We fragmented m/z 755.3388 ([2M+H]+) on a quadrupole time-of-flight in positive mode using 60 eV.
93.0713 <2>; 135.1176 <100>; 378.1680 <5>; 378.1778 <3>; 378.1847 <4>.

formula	C20H27NO4S
fragments	135.1176 C10H15+
smiles	CC(Oc1ccc(S(C)(=O)=O)cc1)C(=O)NC12CC3CC(CC(C3)C1)C2
